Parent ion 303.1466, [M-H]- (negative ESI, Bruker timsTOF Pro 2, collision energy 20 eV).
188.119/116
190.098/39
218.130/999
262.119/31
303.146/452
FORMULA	C15H20N4O3
PRECURSOR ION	C15H19N4O3-
FRAGMENTS	262.119 C13H16N3O3-; 190.098 C10H12N3O-; 188.119 C11H14N3-
GROUPS	amide; pyrazole
SMILES	CCn1nccc1C1OCCC1CNC(=O)c1cc(C)no1
